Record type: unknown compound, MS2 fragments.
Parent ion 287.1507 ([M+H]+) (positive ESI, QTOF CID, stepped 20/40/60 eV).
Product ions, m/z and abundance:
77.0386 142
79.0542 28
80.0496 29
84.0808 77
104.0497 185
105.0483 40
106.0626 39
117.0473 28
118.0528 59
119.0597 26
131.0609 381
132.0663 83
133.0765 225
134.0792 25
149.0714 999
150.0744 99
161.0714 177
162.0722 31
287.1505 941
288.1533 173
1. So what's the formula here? C15H18N4O2
2. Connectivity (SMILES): Cc1cc(C)n(Cc2noc(C(C)(C)C)n2)c(=O)c1C#N
